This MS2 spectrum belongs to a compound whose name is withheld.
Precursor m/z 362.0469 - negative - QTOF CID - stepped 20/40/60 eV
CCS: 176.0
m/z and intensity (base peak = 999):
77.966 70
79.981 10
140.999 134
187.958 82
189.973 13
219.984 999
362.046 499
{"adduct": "[M-H]-", "formula": "C14H18ClNO6S", "smiles": "OC(=O)C1(CNS(=O)(=O)c2ccc(Cl)cc2OC)CCOCC1"}
